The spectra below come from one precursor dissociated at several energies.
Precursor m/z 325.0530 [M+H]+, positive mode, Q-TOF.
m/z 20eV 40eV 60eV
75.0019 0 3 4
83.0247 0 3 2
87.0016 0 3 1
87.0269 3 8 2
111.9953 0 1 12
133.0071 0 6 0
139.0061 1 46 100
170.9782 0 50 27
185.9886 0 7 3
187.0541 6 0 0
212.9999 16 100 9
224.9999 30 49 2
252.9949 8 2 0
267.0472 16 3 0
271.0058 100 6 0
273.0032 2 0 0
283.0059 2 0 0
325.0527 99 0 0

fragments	271.0058 C9H8ClN4O2S+; 267.0472 C11H12ClN4S+; 224.9999 C8H6ClN4S+; 212.9999 C7H6ClN4S+; 111.9953 C5H3ClN+
formula	C13H13ClN4O2S
smiles	O=C(COCC1CC1)Nc1nc(-c2ncccc2Cl)ns1
